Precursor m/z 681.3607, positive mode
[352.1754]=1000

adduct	[2M+Na]+
formula	C17H23N5O2
fragments	352.1754 C17H23N5NaO2+
instrument	Bruker timsTOF Pro 2
collision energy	40 eV
ccs	274.2
